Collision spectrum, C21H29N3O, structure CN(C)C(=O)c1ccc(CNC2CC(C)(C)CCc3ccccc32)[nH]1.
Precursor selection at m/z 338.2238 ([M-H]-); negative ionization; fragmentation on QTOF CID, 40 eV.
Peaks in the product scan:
big peaks [> 30 %] | 151.088 [C8H11N2O-] / 166.099 [C8H12N3O-] / 338.226 [C21H28N3O-]
mid-size peaks [5–30 %] | 137.072 [C7H9N2O-] / 149.072 [C8H9N2O-] / 150.080 [C8H10N2O-] / 164.083 [C8H10N3O-] / 186.128 [C13H16N-]
small peaks [≤ 5 %] | 76.019 [C5H2N-] / 78.035 [C5H4N-] / 80.051 [C5H6N-] / 106.029 [C6H4NO-]
CCS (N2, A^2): 187.8
